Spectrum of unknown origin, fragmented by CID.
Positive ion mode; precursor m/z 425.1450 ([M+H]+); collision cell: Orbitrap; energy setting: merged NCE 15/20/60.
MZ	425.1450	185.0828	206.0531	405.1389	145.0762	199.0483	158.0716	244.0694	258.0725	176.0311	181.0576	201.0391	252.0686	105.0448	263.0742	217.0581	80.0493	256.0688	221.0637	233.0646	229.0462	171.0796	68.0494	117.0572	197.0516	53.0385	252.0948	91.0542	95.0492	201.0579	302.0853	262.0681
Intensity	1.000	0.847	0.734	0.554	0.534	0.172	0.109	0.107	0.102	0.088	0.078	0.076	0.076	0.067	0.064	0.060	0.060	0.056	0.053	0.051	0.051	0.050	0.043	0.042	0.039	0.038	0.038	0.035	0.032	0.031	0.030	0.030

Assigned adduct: [M+H]+. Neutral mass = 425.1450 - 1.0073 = 424.1377 Da.
Candidates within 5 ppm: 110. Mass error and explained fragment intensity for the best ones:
C15H21FN10S2 +0.3 ppm, 96%
C19H22F2N4O3S -0.8 ppm, 100%
C20H15F3N8 +1.3 ppm, 99%
C17H16F4N8O -1.4 ppm, 99%
C12H22FN8O6P -1.6 ppm, 98%
Rather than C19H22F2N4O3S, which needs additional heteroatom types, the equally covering C20H15F3N8 is selected (+1.3 ppm, RDBE 16).
Fragment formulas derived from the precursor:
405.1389 C20H15F2N8+, loss of hydrogen fluoride (FH)
199.0483 C9H6F3N2+, loss of C11H10N6
181.0576 C9H7F2N2+, loss of C11H9FN6
105.0448 C6H5N2+, loss of C14H11F3N6
Interpreted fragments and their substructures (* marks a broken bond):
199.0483 *C(F)(F)c1cc2cn(C)nc2cc1F
105.0448 *c1cnn(C2CC2)c1
Identification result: Bozitinib (C20H15F3N8) with SMILES Cn1cc2cc(C(F)(F)c3nnc4ccc(-c5cnn(C6CC6)c5)nn34)c(F)cc2n1.
